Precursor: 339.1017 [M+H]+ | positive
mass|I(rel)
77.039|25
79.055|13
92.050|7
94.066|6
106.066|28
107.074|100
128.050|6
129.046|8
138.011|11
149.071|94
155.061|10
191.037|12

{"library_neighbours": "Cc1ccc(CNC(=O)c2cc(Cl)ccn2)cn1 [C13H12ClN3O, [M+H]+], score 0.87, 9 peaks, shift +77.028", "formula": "C18H15ClN4O", "diagnostic_ions": "77.039 = phenyl", "groups": "amide; benzene ring; pyridine; pyrimidine; aryl chloride", "name": "2-(4-chlorophenyl)-N-[(5-methylpyridin-3-yl)methyl]pyrimidine-4-carboxamide", "smiles": "Cc1cncc(CNC(=O)c2ccnc(-c3ccc(Cl)cc3)n2)c1", "instrument": "Bruker timsTOF Pro 2", "collision_energy": "60 eV", "ccs": "192.6"}
